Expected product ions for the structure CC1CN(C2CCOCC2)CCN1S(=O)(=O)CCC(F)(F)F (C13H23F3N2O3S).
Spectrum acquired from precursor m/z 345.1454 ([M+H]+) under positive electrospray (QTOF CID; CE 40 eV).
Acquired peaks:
strong (>30%): 85.078 114.092 128.108 261.089 273.089
medium (5-30%): 84.082 101.108 345.146
